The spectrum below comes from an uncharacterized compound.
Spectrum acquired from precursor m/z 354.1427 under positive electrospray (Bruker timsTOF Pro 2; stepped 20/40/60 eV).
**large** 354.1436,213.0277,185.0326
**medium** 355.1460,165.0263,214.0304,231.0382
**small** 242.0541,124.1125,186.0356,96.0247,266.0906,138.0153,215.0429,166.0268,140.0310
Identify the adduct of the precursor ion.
[M+H]+
What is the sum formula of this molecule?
C17H18F3N3O2
SMILES:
FC(F)(F)c1cn2cccc(C(=O)N3CC(C)(C)C4COCC43)c2n1
